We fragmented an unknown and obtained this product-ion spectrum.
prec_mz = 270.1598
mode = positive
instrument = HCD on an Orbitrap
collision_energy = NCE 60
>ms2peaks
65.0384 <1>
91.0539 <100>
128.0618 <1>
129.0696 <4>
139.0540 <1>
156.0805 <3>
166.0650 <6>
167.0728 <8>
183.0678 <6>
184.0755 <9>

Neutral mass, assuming [M+H]+: 270.1598 - 1.0073 = 269.1525 Da.
Exam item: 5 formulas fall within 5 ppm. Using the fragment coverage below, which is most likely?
C16H19N3O -1.1 ppm, 100%
C8H23N5O3S +1.3 ppm, 0%
C8H21ClFN7 -2.1 ppm, 11%
C11H19F4N3 +3.8 ppm, 0%
C9H16FN9 +4.7 ppm, 89%
Peak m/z 184.0755 is consistent with C12H10NO+, a subformula of C16H19N3O but not of C9H16FN9.
Fragment-based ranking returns C16H19N3O; error = -1.1 ppm, RDBE = 9.
Fragments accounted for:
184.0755 C12H10NO+, loss of C4H10N2
183.0678 C12H9NO+, loss of C4H11N2
167.0728 C12H9N+, loss of C4H11N2O
166.0650 C12H8N+, loss of C4H12N2O
91.0539 C7H7+, loss of C9H13N3O; benzyl/tropylium
Candidate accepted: O=C(c1cccn1Cc1ccccc1)N1CCNCC1, C16H19N3O.
